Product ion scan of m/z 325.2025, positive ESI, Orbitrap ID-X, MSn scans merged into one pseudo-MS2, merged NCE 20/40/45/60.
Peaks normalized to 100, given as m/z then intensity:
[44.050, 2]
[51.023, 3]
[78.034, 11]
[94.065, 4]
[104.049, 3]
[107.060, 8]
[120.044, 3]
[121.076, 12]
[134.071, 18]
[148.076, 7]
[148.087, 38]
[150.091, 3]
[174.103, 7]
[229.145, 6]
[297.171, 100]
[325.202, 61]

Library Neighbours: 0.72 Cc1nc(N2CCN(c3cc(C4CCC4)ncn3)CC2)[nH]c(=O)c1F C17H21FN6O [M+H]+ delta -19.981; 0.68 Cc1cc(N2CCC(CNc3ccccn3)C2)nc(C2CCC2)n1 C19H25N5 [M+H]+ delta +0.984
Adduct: [M+H]+
Neutral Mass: 324.1950
Formula: C19H24N4O
Fragments: 297.171 C17H21N4O+, 148.087 C8H10N3+, 134.071 C7H8N3+, 121.076 C7H9N2+, 78.034 C5H4N+
Smiles: COc1cccc(N2CCN(c3cc(C4CCC4)ncn3)CC2)c1
